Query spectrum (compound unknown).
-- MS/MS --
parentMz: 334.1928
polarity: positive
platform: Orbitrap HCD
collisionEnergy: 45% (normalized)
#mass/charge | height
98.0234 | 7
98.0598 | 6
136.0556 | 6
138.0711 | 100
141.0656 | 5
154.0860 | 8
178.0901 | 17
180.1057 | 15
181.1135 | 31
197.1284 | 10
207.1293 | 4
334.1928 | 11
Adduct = [M+H]+
Formula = C18H24FN3O2
Groups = imide, tertiary amine, aniline nitrogen, benzene ring, piperazine, aryl fluoride
Smiles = CC(C)CN1C(=O)CC(N2CCN(c3ccc(F)cc3)CC2)C1=O
